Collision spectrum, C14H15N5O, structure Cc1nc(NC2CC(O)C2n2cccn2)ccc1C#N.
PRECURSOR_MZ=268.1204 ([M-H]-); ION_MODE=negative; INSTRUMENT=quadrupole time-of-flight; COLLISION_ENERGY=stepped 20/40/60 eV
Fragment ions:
67.031/2 "C3H3N2-"
91.031/13 "C5H3N2-"
131.061/9 "C8H7N2-"
132.057/100 "C7H6N3-"
143.048/4
158.073/14 "C9H8N3-"
182.072/5 "C11H8N3-"
223.099/3 "C13H11N4-"
250.110/40 "C14H12N5-"
Ion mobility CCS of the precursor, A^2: 163.0
